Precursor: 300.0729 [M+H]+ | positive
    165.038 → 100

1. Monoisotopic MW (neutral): 299.0650
2. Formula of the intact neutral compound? C13H17NO3S2
3. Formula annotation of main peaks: 165.038 C9H9OS+
4. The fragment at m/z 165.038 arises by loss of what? C4H9NO2S
5. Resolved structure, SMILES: O=C(NC1CCS(=O)(=O)C1)c1csc2c1CCCC2
6. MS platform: Bruker timsTOF Pro 2
7. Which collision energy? 20 eV
8. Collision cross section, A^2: 168.9
